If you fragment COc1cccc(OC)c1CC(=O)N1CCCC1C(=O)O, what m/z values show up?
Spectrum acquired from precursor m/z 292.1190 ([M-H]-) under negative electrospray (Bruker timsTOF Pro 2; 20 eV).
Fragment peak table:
m/z  Relative
114.0557  100
128.0716  12
246.1132  10
292.1192  5
Ion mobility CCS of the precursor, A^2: 245.5
